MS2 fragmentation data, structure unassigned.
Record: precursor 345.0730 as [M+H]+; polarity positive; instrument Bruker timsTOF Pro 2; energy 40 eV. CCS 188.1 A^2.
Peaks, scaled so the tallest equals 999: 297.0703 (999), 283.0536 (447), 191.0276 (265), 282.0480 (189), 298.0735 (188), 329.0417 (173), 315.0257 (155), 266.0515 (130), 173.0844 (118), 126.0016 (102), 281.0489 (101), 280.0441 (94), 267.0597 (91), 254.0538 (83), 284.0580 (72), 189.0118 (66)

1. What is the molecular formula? C17H16N2O2S2
2. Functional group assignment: methoxy; thioether; benzene ring; thiophene; pyrimidine
3. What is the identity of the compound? 2-{1-[4-methoxy-3-(methylsulfanyl)phenyl]prop-1-en-2-yl}-3H,4H-thieno[2,3-d]pyrimidin-4-one
4. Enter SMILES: COc1ccc(C=C(C)c2nc3sccc3c(=O)[nH]2)cc1SC
